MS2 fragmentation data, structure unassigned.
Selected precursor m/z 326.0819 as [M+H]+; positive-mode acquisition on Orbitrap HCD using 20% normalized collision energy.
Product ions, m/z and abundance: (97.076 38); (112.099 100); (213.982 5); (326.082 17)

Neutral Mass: 325.0749
Precursor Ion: C15H18Cl2N3O+
Fragments: 213.982 C9H6Cl2NO+, 112.099 C6H12N2+, 97.076 C5H9N2+
Formula: C15H17Cl2N3O
Rdbe: 8
Groups: methoxy, nitrile, benzene ring, aryl chloride
Smiles: COc1c(C(C#N)N2N=C(C)CC2(C)C)ccc(Cl)c1Cl
